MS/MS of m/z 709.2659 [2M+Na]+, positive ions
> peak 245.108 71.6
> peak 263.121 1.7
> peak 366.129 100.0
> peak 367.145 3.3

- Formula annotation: C15H25N3O2S2
- Calculated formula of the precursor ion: C30H50N6NaO4S4+
- Annotation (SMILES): CC(C)NS(=O)(=O)N1CCCC(c2nc3c(s2)CCCC3)C1
- Instrument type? Bruker timsTOF Pro 2
- Energy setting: 40 eV
- Collision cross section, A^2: 248.9
